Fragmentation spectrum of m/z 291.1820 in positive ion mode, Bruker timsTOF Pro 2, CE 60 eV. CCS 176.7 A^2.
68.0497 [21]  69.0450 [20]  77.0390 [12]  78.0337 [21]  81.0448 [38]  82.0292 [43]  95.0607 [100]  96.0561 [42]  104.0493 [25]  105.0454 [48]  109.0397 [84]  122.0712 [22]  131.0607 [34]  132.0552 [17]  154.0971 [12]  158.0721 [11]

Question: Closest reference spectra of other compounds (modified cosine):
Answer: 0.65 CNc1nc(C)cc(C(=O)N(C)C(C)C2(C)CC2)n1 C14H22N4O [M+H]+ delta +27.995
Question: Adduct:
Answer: [M+H]+
Question: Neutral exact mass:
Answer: 290.1743
Question: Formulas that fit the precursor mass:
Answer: C15H22N4O2 (+1.5 ppm), C15H30OS2 (+3.2 ppm), C13H27N2O3P (-4.2 ppm); 11 CHNOPSFCl formulas within 10 ppm
Question: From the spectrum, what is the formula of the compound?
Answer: C15H22N4O2
Question: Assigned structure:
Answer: COCCn1cc(C2C(C#N)CC(=O)N2C(C)(C)C)cn1
Question: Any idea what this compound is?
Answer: (2R,3R)-1-tert-butyl-2-[1-(2-methoxyethyl)-1H-pyrazol-4-yl]-5-oxopyrrolidine-3-carbonitrile
